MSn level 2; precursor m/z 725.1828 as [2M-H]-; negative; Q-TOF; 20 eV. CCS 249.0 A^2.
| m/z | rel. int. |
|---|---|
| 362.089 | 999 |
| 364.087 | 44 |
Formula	C15H19F2NO5S
